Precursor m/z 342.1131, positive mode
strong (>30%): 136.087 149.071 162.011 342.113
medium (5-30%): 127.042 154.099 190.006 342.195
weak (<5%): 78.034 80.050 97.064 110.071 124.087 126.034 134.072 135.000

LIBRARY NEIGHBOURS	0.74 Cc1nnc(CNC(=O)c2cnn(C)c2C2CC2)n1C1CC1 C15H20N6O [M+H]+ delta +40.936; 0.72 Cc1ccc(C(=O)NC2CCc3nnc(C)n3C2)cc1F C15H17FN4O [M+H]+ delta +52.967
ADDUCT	[M+H]+
NEUTRAL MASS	341.1043
FORMULA	C17H16ClN5O
SMILES	Cc1nc2n(n1)CC(NC(=O)c1ccnc3cc(Cl)ccc13)CC2
INSTRUMENT	Bruker timsTOF Pro 2
COLLISION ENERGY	20/40/60 eV combined
CCS	184.5
